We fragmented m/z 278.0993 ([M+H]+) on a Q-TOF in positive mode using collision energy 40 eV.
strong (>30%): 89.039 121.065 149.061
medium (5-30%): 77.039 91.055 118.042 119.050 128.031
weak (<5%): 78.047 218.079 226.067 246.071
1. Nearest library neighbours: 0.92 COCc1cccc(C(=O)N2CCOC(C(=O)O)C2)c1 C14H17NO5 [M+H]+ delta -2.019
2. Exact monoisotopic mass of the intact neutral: 277.0914
3. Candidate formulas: C10H19N3O2S2 (+0.6 ppm), C7H15ClF3N5O (+1.1 ppm), C15H13F2NO2 (+2.1 ppm), C12H20ClNO2S (+6.1 ppm); 25 CHNOPSFCl formulas within 10 ppm
4. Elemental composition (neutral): C15H13F2NO2
5. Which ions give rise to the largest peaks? 149.061 C9H9O2+, 128.031 C6H4F2N+, 121.065 C8H9O+
6. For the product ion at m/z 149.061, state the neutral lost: C6H5F2N
7. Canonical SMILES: COCc1cccc(C(=O)Nc2ccc(F)c(F)c2)c1
8. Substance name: N-(3,4-difluorophenyl)-3-(methoxymethyl)benzamide
